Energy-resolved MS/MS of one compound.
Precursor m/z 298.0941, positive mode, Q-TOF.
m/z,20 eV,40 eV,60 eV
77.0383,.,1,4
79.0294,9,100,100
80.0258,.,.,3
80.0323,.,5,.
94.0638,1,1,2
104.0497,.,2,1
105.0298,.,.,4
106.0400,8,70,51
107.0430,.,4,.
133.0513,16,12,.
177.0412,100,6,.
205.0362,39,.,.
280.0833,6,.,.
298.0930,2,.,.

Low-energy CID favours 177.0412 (C7H5N4O2+), whereas high-energy CID favours 79.0294 (C4H3N2+).
- Ionization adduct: [M+H]+
- What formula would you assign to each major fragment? 205.0362 C8H5N4O3+, 177.0412 C7H5N4O2+, 133.0513 C6H5N4+, 79.0294 C4H3N2+
- Formula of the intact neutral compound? C14H11N5O3
- SMILES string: c1cncc(-c2noc(=O)n2CC(=O)Nc2ccccc2)n1
- Substance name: 2-[5-oxo-3-(pyrazin-2-yl)-4,5-dihydro-1,2,4-oxadiazol-4-yl]-N-phenylacetamide
